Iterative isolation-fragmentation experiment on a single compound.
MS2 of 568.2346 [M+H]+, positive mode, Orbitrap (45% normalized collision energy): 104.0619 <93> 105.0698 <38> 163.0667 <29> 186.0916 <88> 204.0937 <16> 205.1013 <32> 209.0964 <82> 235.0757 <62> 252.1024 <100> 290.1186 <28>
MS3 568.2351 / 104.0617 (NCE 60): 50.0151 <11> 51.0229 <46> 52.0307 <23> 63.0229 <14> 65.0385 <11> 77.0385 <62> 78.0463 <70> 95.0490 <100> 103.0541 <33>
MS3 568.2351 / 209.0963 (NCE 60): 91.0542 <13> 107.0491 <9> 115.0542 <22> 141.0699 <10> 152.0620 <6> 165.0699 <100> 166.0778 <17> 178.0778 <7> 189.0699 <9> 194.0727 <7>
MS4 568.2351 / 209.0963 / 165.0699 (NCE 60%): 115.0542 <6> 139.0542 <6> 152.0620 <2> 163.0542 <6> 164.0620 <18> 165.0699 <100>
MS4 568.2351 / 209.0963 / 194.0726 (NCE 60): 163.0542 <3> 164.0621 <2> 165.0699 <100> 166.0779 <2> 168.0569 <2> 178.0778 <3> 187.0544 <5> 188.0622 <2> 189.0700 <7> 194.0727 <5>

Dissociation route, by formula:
C32H31FN5O4+, minus C17H18FN5O3 gives C15H13O+, minus C2H4O gives C13H9+
C32H31FN5O4+, minus C17H18FN5O3 gives C15H13O+, minus CH3 gives C14H10O+
Q: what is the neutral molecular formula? C32H30FN5O4. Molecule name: Mezigdomide. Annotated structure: N#Cc1ccc(N2CCN(Cc3ccc(COc4cccc5c4CN(C4CCC(=O)NC4=O)C5=O)cc3)CC2)c(F)c1.
